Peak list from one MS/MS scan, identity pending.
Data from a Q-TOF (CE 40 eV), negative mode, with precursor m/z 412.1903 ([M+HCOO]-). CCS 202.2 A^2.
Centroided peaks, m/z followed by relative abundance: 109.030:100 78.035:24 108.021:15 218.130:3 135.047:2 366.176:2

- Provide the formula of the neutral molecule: C21H25N3O3
- Structural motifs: urea, benzene ring, pyridine
- Structure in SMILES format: O=C(NCC1COc2ccccc2O1)N1CCCCCC1c1ccncc1
